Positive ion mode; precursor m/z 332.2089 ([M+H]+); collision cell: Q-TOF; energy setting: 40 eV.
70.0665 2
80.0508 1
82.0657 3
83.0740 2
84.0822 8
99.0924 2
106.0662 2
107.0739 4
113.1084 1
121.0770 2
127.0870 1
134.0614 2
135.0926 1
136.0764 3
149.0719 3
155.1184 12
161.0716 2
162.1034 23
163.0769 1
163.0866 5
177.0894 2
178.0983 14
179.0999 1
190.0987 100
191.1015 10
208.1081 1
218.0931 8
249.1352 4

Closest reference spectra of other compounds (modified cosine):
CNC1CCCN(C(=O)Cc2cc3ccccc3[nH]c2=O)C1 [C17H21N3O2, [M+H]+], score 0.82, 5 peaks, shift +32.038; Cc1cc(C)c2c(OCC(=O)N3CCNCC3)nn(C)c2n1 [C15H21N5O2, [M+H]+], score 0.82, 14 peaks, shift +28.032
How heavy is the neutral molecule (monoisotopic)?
331.2008
Chemical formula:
C17H25N5O2
Which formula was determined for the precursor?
C17H26N5O2+
Which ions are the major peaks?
249.1352 C12H17N4O2+; 218.0931 C11H12N3O2+; 190.0987 C10H12N3O+; 178.0983 C9H12N3O+; 162.1034 C9H12N3+; 155.1184 C8H15N2O+; 107.0739 C7H9N+; 84.0822 C5H10N+
Key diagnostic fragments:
84.0822 = tetrahydropyridinium (piperidine type)
double_bond_equivalents:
8
Elucidated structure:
Cc1cc(C)c2c(OCC(=O)N(C)C3CCNCC3)nn(C)c2n1
